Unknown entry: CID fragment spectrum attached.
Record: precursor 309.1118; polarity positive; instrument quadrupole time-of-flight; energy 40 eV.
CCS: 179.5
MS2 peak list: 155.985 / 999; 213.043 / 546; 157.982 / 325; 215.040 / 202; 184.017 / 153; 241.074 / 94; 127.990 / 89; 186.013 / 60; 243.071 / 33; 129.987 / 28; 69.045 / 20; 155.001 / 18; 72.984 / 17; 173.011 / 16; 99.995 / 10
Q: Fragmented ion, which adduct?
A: [M+H]+
Q: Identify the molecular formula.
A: C14H17ClN4O2
Q: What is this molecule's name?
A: 5-chloro-6-ethoxy-N-[1-(1H-imidazol-1-yl)propan-2-yl]pyridine-3-carboxamide
Q: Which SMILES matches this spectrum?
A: CCOc1ncc(C(=O)NC(C)Cn2ccnc2)cc1Cl
